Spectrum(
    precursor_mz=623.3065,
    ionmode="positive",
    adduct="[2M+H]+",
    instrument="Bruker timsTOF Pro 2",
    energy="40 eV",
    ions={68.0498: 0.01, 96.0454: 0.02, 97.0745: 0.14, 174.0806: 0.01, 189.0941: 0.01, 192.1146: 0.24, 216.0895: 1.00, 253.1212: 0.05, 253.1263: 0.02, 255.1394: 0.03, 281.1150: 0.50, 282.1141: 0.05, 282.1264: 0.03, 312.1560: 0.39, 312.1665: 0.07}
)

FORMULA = C15H17N7O
FRAGMENTS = 312.1560 C15H18N7O+, 281.1150 C14H13N6O+, 216.0895 C10H10N5O+, 192.1146 C10H14N3O+, 97.0745 C5H9N2+
SMILES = Cc1c(C2C(Nc3ccc(C#N)nn3)CC(=O)N2C)cnn1C
